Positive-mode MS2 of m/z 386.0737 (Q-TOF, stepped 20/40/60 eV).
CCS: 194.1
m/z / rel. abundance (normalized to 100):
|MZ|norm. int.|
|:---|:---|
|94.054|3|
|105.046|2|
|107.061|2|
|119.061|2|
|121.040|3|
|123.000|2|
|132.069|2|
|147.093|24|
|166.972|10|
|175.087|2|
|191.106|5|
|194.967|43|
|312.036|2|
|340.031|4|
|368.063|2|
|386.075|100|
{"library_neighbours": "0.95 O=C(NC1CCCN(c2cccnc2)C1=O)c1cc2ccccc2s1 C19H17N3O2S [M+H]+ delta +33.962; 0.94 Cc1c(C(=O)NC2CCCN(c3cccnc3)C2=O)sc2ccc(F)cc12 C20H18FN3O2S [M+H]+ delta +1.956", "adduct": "[M+H]+", "formula": "C19H16ClN3O2S", "groups": "amide; lactam; benzene ring; pyridine; thiophene; aryl chloride", "smiles": "O=C(NC1CCCN(c2cccnc2)C1=O)c1sc2ccccc2c1Cl"}
